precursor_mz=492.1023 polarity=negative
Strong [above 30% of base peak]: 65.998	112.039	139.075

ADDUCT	[M-H]-
FORMULA	C23H28BrNO6
SMILES	CCOC(=O)C1=C(N)OC2=C(C(=O)CC(C)(C)C2)C1c1cc(Br)c(OC)c(OCC)c1
INSTRUMENT	Orbitrap ID-X
COLLISION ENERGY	merged NCE 15/20/60
